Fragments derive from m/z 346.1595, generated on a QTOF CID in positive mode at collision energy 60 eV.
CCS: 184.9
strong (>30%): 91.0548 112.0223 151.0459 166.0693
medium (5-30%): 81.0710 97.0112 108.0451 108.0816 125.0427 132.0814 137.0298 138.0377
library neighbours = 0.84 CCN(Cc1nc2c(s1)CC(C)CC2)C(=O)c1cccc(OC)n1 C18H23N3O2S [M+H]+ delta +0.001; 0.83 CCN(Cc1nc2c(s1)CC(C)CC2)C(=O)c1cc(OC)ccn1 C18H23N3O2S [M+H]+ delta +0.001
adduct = [M+H]+
neutral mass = 345.1511
candidate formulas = C16H28NO3PS (-1.5 ppm), C18H23N3O2S (+3.3 ppm), C10H27N5O4S2 (+5.1 ppm), C12H28ClN3O4S (+9.6 ppm); 57 CHNOPSFCl formulas within 10 ppm
formula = C18H23N3O2S
precursor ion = C18H24N3O2S+
smiles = CCN(Cc1nc2c(s1)CC(C)CC2)C(=O)c1cccc(=O)n1C
